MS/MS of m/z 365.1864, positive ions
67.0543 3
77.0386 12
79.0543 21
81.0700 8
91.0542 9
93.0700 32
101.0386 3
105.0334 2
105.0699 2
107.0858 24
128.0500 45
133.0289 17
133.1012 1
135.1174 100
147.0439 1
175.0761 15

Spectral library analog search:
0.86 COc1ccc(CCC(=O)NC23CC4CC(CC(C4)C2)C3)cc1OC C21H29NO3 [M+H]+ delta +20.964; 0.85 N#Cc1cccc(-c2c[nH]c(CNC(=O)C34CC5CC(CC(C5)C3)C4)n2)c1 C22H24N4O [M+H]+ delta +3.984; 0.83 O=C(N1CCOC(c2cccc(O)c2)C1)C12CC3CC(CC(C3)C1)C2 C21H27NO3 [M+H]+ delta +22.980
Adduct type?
[M+H]+
Formula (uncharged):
C22H24N2O3
Which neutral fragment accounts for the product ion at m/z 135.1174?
C12H10N2O3
Diagnostic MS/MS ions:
77.0386 = phenyl
Name:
[(adamantan-1-yl)carbamoyl]methyl quinoline-2-carboxylate
Tentative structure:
O=C(COC(=O)c1ccc2ccccc2n1)NC12CC3CC(CC(C3)C1)C2
Instrument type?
Bruker timsTOF Pro 2
Which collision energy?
60 eV
CCS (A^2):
191.4
